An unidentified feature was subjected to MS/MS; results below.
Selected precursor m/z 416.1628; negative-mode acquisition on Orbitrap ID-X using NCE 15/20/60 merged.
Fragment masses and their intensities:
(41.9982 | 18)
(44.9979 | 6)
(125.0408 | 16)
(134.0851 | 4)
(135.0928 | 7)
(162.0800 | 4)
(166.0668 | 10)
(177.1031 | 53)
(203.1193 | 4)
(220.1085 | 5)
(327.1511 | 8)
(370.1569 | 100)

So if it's [M+HCOO]-, the molecule itself is 416.1628 - 44.9982 = 371.1646 Da.
Accurate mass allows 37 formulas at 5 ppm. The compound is C20H22FN3O3 (+0.2 ppm, 11 rings plus double bonds).
Diagnostic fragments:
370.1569 C20H21FN3O3-, loss of formic acid from the adduct (CH2O2)
327.1511 C19H20FN2O2-, loss of C2H3NO3
220.1085 C11H14N3O2-, loss of C10H9FO3
177.1031 C10H13N2O-, loss of C11H10FNO4
135.0928 C8H11N2-, loss of C13H12FNO5
125.0408 C7H6FO-, loss of C14H17N3O4
41.9982 CNO-, loss of C20H23FN2O4; cyanate
Fragments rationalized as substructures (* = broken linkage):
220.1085 *NC(=O)Nc1cc(C)c(NC(C)=O)c(C)c1
177.1031 *Nc1cc(C)c(NC(C)=O)c(C)c1
135.0928 *Nc1cc(C)c(N*)c(C)c1
This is N-(4-{[(6-fluoro-3,4-dihydro-2H-1-benzopyran-3-yl)carbamoyl]amino}-2,6-dimethylphenyl)acetamide (C20H22FN3O3): CC(=O)Nc1c(C)cc(NC(=O)NC2COc3ccc(F)cc3C2)cc1C
